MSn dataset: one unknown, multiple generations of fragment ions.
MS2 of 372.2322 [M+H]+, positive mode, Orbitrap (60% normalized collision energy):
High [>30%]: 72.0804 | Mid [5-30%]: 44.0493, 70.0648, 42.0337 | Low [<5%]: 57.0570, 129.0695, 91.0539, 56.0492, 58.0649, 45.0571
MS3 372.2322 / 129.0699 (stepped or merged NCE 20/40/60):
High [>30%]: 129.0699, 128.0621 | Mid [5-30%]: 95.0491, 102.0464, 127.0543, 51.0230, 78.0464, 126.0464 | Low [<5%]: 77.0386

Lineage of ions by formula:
C26H30NO+, minus C16H21NO gives C10H9+
{"formula": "C26H29NO", "np_class": "Shikimates and Phenylpropanoids > Flavonoids", "smiles": "c1cc(C(=C(CC)c2ccccc2)c2ccccc2)ccc1OCCN(C)C", "name": "tamoxifen", "reported_from": "Streptomyces nigra, Aspergillus sclerotiorum"}
